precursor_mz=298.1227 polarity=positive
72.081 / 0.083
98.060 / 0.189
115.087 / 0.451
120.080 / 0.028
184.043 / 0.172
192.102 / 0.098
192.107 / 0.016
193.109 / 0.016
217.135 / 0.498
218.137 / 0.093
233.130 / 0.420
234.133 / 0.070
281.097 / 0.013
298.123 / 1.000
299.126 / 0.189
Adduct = [M+H]+
Neutral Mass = 297.1147
Formula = C13H19N3O3S
Fragments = 217.135 C13H17N2O+, 184.043 C8H10NO2S+, 115.087 C5H11N2O+, 98.060 C5H8NO+, 72.081 C4H10N+
Rdbe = 6
Smiles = c1cc(C(C)NC(=O)N2CCCC2)ccc1S(N)(=O)=O
Name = N-[1-(4-sulfamoylphenyl)ethyl]pyrrolidine-1-carboxamide
Instrument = Bruker timsTOF Pro 2
Collision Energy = 20 eV
Ccs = 174.4
